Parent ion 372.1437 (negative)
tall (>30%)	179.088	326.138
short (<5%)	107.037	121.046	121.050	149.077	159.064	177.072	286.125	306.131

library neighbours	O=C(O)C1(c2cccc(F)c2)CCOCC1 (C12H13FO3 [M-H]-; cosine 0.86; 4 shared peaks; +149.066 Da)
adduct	[M+HCOO]-
neutral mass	327.1446
formula	C17H20F3NO2
smiles	O=C(NCC1(c2cccc(F)c2)CCOCC1)C1CC1C(F)F
instrument	Bruker timsTOF Pro 2
collision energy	20/40/60 eV combined
ccs	181.3
